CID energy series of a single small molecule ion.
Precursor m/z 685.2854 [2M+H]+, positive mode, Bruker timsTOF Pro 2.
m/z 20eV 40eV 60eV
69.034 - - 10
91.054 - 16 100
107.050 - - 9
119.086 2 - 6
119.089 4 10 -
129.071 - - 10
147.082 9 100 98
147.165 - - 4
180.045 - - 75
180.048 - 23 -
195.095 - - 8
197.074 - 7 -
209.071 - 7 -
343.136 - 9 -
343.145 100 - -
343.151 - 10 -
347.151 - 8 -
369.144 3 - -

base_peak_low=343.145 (C19H20FN2O3+); base_peak_high=91.054 (C7H7+)
- Write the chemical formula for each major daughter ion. 343.145 C19H20FN2O3+, 180.045 C9H7FNO2+, 91.054 C7H7+
- Suggest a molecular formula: C19H19FN2O3
- What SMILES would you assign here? c1(OCC=C)ccccc1CNC(=O)c1ccc(F)c(NC(C)=O)c1
